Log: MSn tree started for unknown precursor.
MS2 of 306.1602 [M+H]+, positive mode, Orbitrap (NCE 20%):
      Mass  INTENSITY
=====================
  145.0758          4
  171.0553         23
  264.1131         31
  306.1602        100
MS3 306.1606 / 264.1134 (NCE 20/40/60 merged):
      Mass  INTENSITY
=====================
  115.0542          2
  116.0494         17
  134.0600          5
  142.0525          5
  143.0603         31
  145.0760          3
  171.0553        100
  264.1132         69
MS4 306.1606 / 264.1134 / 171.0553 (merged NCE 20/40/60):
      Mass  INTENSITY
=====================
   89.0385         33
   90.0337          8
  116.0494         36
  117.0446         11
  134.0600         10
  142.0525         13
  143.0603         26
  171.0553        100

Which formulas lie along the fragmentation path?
C19H20N3O+, minus C3H6 gives C16H14N3O+, minus C6H7N gives C10H7N2O+
FORMULA	C19H19N3O
SMILES	c1ccnn1-c1ccc(C(=O)Nc2cccc(C(C)C)c2)cc1
